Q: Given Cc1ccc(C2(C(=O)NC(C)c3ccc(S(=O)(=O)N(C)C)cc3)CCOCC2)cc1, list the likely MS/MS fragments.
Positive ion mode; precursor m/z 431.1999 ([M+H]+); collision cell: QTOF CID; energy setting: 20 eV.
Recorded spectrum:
+++ (> 30 %) at m/z 175.112 [C12H15O+].
++ (5–30 %) at m/z 431.200 [C23H31N2O4S+], 229.101, 220.134 [C13H18NO2+], 212.075 [C10H14NO2S+].
+ (≤ 5 %) at m/z 157.102 [C12H13+], 148.113 [C10H14N+], 145.102 [C11H13+], 131.086 [C10H11+], 105.070 [C8H9+].
